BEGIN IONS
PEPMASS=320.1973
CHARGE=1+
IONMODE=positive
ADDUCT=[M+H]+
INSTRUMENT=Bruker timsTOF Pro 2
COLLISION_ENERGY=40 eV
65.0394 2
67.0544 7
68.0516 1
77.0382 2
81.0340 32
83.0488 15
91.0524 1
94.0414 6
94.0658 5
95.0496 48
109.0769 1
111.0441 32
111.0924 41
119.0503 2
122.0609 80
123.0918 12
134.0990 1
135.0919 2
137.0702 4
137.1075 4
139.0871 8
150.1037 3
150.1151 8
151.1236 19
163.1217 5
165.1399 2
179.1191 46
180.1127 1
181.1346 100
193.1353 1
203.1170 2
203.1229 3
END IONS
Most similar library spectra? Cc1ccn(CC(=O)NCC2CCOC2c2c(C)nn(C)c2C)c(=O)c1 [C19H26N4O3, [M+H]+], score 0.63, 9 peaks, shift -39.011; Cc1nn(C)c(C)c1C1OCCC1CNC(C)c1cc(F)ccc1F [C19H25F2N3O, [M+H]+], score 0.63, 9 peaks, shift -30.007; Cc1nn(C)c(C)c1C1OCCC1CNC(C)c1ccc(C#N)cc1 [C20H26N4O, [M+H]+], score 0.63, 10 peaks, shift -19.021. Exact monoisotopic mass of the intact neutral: 319.1896. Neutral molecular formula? C17H25N3O3. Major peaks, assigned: 181.1346 C10H17N2O+, 179.1191 C10H15N2O+, 122.0609 C7H8NO+, 111.0924 C6H11N2+, 95.0496 C6H7O+. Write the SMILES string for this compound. Cc1nn(C)c(C)c1C1OCCC1CNCc1ccc(CO)o1.
